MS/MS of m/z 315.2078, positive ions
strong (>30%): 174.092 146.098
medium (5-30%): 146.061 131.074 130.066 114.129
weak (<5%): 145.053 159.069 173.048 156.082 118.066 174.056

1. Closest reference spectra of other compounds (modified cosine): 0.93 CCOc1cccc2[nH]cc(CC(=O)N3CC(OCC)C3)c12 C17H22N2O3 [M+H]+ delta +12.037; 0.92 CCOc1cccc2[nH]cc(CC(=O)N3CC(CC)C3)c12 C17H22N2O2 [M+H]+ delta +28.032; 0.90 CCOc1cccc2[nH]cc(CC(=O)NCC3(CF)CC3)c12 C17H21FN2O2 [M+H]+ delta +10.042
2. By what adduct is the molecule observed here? [M+H]+
3. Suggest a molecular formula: C19H26N2O2
4. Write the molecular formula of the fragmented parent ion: C19H27N2O2+
5. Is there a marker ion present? 130.066 = indolylmethyl (quinolinium)
6. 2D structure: CCOc1cccc2[nH]cc(CC(=O)N(CC)C3CCCC3)c12
7. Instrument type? Bruker timsTOF Pro 2
8. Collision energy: 40 eV
9. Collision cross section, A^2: 176.3
